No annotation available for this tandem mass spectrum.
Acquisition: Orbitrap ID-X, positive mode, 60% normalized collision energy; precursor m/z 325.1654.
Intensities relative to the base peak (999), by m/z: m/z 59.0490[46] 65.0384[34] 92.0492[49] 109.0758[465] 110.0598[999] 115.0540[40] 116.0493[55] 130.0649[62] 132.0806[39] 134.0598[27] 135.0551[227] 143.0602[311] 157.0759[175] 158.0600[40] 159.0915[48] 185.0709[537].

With [M+H]+ as the ion type, we get M = 325.1654 - 1.0073 = 324.1581.
18 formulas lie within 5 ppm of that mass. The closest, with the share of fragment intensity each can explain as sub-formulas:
C18H20N4O2 -1.5 ppm, 100%
C9H22FN8O2P -1.9 ppm, 76%
C10H22ClFN8O -2.4 ppm, 67%
C11H17FN10O +3.2 ppm, 100%
Fragment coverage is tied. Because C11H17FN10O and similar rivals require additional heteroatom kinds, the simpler C18H20N4O2 is chosen (-1.5 ppm; RDBE 11).
Annotated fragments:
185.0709 C11H9N2O+, loss of C7H12N2O
159.0915 C10H11N2+, loss of C8H10N2O2
157.0759 C10H9N2+, loss of C8H12N2O2
143.0602 C9H7N2+, loss of C9H14N2O2
135.0551 C7H7N2O+, loss of C11H14N2O
130.0649 C9H8N+, loss of C9H13N3O2
116.0493 C8H6N+, loss of C10H15N3O2
109.0758 C6H9N2+, loss of C12H12N2O2
92.0492 C6H6N+, loss of C12H15N3O2
Substructures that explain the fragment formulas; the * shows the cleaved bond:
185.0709 *CCn1cc(NC(*)=O)c2ccccc21
159.0915 *CCn1cc(N*)c2ccccc21
157.0759 *CCn1cc(N*)c2ccccc21
143.0602 *Cn1cc(N*)c2ccccc21
Annotation: COCCn1cc(NC(=O)NCc2ccccn2)c2ccccc21, C18H20N4O2
